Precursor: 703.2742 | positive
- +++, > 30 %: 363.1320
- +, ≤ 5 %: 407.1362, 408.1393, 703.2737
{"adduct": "[2M+Na]+", "neutral_mass": "340.1423", "formula": "C19H20N2O4", "precursor_ion": "C38H40N4NaO8+", "fragments": "363.1320 C19H20N2NaO4+", "instrument": "Bruker timsTOF Pro 2", "collision_energy": "20 eV", "ccs": "255.7"}
